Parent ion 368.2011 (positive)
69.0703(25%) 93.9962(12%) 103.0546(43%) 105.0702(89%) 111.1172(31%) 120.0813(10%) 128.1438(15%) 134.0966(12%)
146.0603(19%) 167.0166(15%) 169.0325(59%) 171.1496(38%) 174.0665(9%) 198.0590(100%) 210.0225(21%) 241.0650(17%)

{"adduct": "[M+H]+", "formula": "C18H29N3O3S", "fragments": "210.0225 C9H8NO3S+; 198.0590 C9H12NO2S+; 171.1496 C9H19N2O+; 169.0325 C8H9O2S+; 111.1172 C8H15+; 105.0702 C8H9+; 103.0546 C8H7+; 69.0703 C5H9+", "smiles": "C1CC(C)(C)CCC1NC(=O)NC(C)c1cccc(S(=O)(=O)NC)c1", "instrument": "Bruker timsTOF Pro 2", "collision_energy": "40 eV", "ccs": "189.8"}
